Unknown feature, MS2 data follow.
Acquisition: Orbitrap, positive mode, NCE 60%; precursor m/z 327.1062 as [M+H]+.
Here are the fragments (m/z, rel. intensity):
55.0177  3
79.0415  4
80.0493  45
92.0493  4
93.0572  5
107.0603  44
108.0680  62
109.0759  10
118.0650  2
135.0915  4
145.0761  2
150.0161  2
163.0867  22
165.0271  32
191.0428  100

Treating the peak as [M+H]+ leaves a neutral of 327.1062 - 1.0073 = 326.0989 Da.
Formula: C14H13F3N4O2, -0.4 ppm, RDBE 9 (one of 34 candidates at 5 ppm).
Main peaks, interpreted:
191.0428 C7H6F3N2O+, loss of C7H8N2O
165.0271 C5H4F3N2O+, loss of C9H10N2O
163.0867 C9H11N2O+, loss of C5H3F3N2O
135.0915 C8H11N2+, loss of C6H3F3N2O2
109.0759 C6H9N2+, loss of C8H5F3N2O2
108.0680 C6H8N2+, loss of C8H6F3N2O2
107.0603 C6H7N2+, loss of C8H7F3N2O2
92.0493 C6H6N+, loss of C8H8F3N3O2
80.0493 C5H6N+, loss of C9H8F3N3O2
Cleaved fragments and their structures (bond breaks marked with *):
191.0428 *C(C)n1nc(C(F)(F)F)ccc1=O
165.0271 *n1nc(C(F)(F)F)ccc1=O
163.0867 *C(C)C(=O)NCc1ccncc1
109.0759 *NCc1ccncc1
In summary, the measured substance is FC(F)(F)c1ccc(=O)n(C(C)C(=O)NCc2ccncc2)n1, of composition C14H13F3N4O2.
